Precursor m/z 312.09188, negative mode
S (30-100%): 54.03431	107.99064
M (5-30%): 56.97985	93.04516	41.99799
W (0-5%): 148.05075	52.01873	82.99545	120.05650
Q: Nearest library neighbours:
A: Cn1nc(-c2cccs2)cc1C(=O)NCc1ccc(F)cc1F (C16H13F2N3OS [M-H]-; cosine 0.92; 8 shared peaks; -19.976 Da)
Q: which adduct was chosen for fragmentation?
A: [M-H]-
Q: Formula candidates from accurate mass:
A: C7H16F5N5OS (-1.3 ppm), C15H15N5OS (-1.8 ppm), C14H19NO5S (+2.4 ppm), C16H16N3O2P (+3.7 ppm); 21 CHNOPSFCl formulas within 5 ppm
Q: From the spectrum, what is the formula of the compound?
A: C15H15N5OS
Q: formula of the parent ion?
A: C15H14N5OS-
Q: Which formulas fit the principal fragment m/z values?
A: 148.05075 C7H6N3O-; 93.04516 C5H5N2-; 41.99799 CNO-
Q: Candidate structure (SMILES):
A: Cc1cc(CNC(=O)c2cc(-c3cccs3)nn2C)ncn1
Q: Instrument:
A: Orbitrap ID-X
Q: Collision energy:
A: 60% (normalized)
